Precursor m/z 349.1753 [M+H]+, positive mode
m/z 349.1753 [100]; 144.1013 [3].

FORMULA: C18H24N2O5
PRECURSOR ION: C18H25N2O5+
GROUPS: ester; alcohol; methoxy; tertiary amine; benzene ring; indole; morpholine
SMILES: C(C(=O)OC)c1c[nH]c2ccc(OCC(O)CN3CCOCC3)cc12
INSTRUMENT: Orbitrap ID-X
COLLISION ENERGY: NCE 15%
